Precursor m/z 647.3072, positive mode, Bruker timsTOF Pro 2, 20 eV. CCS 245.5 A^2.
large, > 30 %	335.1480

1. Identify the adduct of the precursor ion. [2M+Na]+
2. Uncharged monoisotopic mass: 312.1586
3. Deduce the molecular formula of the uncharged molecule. C17H20N4O2
4. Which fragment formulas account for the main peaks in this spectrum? 335.1480 C17H20N4NaO2+
